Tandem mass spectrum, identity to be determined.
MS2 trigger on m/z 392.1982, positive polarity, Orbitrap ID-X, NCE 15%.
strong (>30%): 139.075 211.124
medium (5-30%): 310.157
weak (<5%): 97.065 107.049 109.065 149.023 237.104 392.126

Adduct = [M+H]+
Neutral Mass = 391.1907
Precursor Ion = C20H27FN3O4+
Fragments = 310.157 C15H21FN3O3+, 237.104 C12H14FN2O2+, 211.124 C11H16FN2O+, 139.075 C8H11O2+, 109.065 C7H9O+
Formula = C20H26FN3O4
Rdbe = 9
Groups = methoxy, aniline nitrogen, urea, benzene ring, piperazine, furan, aryl fluoride
Smiles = COCC(NC(=O)N1CCN(c2ccc(F)c(OC)c2)CC1)c1ccc(C)o1
